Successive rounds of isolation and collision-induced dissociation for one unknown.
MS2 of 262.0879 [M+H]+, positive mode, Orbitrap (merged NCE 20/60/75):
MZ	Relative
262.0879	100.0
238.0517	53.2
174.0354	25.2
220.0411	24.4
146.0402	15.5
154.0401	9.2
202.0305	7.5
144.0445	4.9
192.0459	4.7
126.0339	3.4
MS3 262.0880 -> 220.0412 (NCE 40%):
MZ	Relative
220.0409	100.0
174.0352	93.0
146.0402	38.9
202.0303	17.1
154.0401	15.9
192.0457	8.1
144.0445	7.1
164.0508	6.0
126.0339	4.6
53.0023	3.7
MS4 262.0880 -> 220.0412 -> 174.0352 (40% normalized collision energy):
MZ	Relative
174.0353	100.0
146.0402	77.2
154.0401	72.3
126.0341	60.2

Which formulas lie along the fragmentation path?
C14H13FNO3+ -(C3H6)-> C11H7FNO3+ -(CH2O2)-> C10H5FNO+
Question: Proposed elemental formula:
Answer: C14H12FNO3
Question: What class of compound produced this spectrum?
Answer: Quinolines and derivatives / Quinoline carboxylic acids
Question: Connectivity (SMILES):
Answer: CC1CCc2cc(F)cc3c(=O)c(C(=O)O)cn1c23
Question: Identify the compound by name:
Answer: flumequine
